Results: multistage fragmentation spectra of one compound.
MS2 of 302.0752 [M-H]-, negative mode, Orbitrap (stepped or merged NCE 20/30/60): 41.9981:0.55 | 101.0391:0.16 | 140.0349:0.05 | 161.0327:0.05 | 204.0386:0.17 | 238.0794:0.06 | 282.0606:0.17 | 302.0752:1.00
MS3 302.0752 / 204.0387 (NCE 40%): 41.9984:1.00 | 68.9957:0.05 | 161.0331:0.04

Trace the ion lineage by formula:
C12H11F3N3O3-, minus C5H6O2 gives C7H5F3N3O-
Composition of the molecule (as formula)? C12H12F3N3O3. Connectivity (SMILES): C1CC1(CNC(=O)c1nc(C)cc(C(F)(F)F)n1)C(=O)O.
